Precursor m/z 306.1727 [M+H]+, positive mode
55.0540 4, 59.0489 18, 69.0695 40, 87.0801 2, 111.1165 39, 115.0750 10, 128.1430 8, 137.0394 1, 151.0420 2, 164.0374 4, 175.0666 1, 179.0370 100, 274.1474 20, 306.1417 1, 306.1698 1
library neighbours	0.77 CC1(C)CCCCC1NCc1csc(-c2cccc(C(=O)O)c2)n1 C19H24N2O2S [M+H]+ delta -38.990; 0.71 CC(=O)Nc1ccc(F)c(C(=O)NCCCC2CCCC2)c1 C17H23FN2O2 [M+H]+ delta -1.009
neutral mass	305.1661
formula	C14H27NO4S
smiles	COC(=O)C(C)(C)CS(=O)(=O)N1CC(C)CCCC1C
instrument	Orbitrap ID-X
collision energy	NCE 20%
